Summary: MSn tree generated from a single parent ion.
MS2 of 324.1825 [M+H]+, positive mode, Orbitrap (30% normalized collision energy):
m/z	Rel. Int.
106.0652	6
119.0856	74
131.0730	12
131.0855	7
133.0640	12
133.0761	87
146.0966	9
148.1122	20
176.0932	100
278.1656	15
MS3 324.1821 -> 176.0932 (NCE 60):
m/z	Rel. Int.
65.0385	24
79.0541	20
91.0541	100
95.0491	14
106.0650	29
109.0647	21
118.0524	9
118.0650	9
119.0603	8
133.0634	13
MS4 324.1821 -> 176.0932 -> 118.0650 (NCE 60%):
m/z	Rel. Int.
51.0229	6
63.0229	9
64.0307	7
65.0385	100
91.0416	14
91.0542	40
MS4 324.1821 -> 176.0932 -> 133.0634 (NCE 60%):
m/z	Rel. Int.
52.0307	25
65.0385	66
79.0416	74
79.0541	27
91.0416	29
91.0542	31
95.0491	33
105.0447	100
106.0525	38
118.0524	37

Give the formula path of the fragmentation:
C18H22N5O+ -(C10H12O)-> C8H10N5+ -(H2N4)-> C8H8N+
C18H22N5O+ -(C10H12O)-> C8H10N5+ -(CH3N2)-> C7H7N3+
formula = C18H21N5O
smiles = Cc1ccc(-n2nnnc2NCC(O)c2cc(C)cc(C)c2)cc1
